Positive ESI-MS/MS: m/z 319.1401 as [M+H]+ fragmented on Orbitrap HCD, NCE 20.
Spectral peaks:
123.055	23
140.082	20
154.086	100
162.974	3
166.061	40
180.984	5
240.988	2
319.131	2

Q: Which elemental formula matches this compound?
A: C15H18N4O4
Q: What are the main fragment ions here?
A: 166.061 C7H8N3O2+; 154.086 C8H12NO2+; 140.082 C6H10N3O+; 123.055 C6H7N2O+
Q: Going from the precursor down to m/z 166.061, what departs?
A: C8H11NO2
Q: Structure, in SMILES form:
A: COc1ccc(NC(=O)NCCn2ncccc2=O)c(OC)c1
